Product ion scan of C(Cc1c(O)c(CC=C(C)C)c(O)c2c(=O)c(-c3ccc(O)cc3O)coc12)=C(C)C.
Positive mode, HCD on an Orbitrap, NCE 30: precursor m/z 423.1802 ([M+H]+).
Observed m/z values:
Moderate | 293.045 [C17H9O5+], 367.118 [C21H19O6+]
Intense | 311.055 [C17H11O6+]
